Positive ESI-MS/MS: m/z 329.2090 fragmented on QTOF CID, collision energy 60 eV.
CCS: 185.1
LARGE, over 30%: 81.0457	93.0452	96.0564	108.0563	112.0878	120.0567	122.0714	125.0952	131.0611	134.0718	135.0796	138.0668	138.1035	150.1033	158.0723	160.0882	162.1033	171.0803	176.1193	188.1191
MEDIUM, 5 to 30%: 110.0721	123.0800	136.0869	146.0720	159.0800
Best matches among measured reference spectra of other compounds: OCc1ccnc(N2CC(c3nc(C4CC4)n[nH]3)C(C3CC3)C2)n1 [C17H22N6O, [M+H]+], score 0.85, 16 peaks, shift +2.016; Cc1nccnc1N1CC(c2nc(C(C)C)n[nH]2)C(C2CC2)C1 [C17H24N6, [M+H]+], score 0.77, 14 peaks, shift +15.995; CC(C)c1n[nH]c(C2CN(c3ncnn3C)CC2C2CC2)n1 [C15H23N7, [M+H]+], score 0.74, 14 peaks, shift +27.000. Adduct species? [M+H]+. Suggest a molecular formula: C17H24N6O. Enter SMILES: CC(C)c1n[nH]c(C2CN(c3nccc(CO)n3)CC2C2CC2)n1.
